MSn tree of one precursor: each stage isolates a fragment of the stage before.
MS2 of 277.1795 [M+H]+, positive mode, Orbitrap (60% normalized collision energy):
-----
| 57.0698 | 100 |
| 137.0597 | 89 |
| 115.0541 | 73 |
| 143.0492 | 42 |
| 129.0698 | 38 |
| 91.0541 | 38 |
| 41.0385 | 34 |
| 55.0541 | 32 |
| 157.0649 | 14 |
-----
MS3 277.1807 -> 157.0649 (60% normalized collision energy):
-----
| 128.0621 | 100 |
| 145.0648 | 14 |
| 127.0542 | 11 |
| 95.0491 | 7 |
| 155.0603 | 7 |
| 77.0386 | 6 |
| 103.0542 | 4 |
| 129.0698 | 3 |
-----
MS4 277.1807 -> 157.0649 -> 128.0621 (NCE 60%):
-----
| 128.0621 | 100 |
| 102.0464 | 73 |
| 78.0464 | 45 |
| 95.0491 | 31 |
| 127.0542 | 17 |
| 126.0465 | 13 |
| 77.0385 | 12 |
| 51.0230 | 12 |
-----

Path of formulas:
C17H25O3+ -(C6H16O2)-> C11H9O+ -(CHO)-> C10H8+
{"formula": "C17H24O3", "smiles": "O(C)c1cc(C=CC(=O)CCCCCCC)ccc1O"}
